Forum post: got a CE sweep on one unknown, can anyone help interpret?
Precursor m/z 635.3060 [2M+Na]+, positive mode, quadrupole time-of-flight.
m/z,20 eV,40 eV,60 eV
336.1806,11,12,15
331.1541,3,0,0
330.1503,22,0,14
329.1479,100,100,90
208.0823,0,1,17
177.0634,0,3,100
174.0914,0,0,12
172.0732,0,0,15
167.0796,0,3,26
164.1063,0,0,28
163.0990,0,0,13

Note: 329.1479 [C16H22N2NaO4+] is the top peak at low CE, replaced by 177.0634 [C7H10N2NaO2+] once the energy is high.
Deduce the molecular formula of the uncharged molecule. C16H22N2O4. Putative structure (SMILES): O(C)C1CC(C(N)=O)N(C(=O)COc2cc(C)ccc2C)C1.
